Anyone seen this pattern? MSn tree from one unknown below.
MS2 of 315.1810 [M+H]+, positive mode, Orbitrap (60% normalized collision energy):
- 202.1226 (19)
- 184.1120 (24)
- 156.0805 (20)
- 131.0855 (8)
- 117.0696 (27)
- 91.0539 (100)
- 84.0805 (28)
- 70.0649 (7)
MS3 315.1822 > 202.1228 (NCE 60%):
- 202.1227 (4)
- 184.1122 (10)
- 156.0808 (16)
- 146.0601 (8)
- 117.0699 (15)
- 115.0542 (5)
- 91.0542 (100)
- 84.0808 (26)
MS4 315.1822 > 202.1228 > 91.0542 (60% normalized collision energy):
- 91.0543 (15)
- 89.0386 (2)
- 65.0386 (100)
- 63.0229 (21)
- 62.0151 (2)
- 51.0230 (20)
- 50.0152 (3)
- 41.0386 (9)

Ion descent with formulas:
C17H23N4O2+ -(C4H7N3O)-> C13H16NO+ -(C6H9NO)-> C7H7+
FORMULA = C17H22N4O2
SMILES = C1(Cc2ccccc2)CCCCN1C(=O)NCc1nc(C)no1
